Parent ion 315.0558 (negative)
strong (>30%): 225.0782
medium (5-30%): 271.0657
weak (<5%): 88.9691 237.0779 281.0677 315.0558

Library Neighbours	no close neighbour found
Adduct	[M-H]-
Formula	C14H12N4O3S
Precursor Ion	C14H11N4O3S-
Fragments	271.0657 C13H11N4OS-; 225.0782 C12H9N4O-
Smiles	c1(CSCC(=O)O)nc2c(cnn2-c2ccccc2)c(=O)[nH]1
Name	2-[({4-oxo-1-phenyl-1H,4H,5H-pyrazolo[3,4-d]pyrimidin-6-yl}methyl)sulfanyl]acetic acid
Instrument	Bruker timsTOF Pro 2
Collision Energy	20 eV
Ccs	171.2
